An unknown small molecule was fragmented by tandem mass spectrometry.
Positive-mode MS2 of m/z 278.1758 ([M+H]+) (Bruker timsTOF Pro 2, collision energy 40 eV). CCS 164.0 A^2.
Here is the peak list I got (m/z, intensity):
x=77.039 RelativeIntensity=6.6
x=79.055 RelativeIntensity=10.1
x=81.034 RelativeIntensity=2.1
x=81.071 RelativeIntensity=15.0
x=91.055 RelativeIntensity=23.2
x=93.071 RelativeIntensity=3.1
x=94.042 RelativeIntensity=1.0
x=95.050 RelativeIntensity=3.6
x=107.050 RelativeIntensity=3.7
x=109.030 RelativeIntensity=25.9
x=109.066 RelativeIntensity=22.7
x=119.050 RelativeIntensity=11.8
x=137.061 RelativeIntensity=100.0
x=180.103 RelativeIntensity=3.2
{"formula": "C16H23NO3", "groups": "amide, morpholine, furan", "name": "3-(cyclopropylmethyl)-4-[3-(propan-2-yl)furan-2-carbonyl]morpholine", "smiles": "CC(C)c1ccoc1C(=O)N1CCOCC1CC1CC1"}
